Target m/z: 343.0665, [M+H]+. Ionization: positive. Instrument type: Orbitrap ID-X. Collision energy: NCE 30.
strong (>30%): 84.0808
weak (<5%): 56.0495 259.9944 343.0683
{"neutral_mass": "342.0593", "formula": "C14H19IN2", "fragments": "84.0808 C5H10N+", "diagnostic_ions": "84.0808 = tetrahydropyridinium (piperidine type)", "smiles": "Ic1cccc2c1CCN(C1CCCNC1)C2"}
